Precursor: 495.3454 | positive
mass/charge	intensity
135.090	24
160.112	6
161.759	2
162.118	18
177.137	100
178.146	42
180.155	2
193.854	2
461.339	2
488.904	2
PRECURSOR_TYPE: [2M+H]+. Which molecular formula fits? C14H21N3O. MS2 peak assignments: 178.146 C11H18N2+, 177.137 C11H17N2+, 135.090 C8H11N2+. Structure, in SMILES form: CC1CN(C)c2ccccc2N(C(=O)C(C)N)C1. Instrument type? Bruker timsTOF Pro 2. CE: 60 eV. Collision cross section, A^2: 219.7.
